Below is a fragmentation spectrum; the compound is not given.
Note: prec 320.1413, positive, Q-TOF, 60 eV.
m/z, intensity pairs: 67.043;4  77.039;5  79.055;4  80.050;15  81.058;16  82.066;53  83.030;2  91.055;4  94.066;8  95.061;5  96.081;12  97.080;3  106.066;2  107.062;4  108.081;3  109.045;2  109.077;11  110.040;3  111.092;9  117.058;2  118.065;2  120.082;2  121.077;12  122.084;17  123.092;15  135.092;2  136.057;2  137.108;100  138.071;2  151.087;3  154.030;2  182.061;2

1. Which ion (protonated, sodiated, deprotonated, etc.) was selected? [M+H]+
2. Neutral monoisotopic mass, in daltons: 319.1332
3. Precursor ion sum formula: C16H19FN3O3+
4. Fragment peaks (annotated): 137.108 C8H13N2+, 123.092 C7H11N2+, 122.084 C7H10N2+, 111.092 C6H11N2+, 110.040 C6H5FN+, 94.066 C6H8N+, 79.055 C6H7+
5. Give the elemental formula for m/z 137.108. C8H13N2+
6. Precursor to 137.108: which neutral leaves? C8H6FNO3
7. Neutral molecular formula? C16H18FN3O3
8. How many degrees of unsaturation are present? 9
9. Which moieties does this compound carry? carboxylic acid, amide, benzene ring, pyrazole, aryl fluoride
10. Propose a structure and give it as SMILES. Cc1nn(C)c(C)c1C(C)C(=O)Nc1cc(C(=O)O)ccc1F
11. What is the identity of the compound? 4-fluoro-3-[2-(1,3,5-trimethyl-1H-pyrazol-4-yl)propanamido]benzoic acid
